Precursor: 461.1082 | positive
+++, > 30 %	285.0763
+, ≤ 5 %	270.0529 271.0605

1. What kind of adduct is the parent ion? [M+H]+
2. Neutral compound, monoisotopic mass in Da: 460.1006
3. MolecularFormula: C22H20O11
4. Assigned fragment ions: 285.0763 C16H13O5+, 271.0605 C15H11O5+
5. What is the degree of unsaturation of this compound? 13
6. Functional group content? carboxylic acid; phenol; alcohol; methoxy; glycoside; benzene ring
7. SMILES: COc1c(OC2OC(C(=O)O)C(O)C(O)C2O)cc(O)c2c(=O)cc(-c3ccccc3)oc12
8. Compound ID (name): Wogonoside
9. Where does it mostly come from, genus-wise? Scutellaria
10. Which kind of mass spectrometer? Orbitrap ID-X
11. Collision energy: 30% (normalized)
